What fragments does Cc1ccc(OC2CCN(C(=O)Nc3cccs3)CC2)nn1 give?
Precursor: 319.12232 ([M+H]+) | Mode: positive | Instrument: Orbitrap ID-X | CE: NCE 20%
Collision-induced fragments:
209.07446  1.00; 84.08069  0.76; 167.02740  0.59; 110.06001  0.37; 153.01172  0.11; 126.00077  0.07; 155.02731  0.07; 180.98431  0.07.
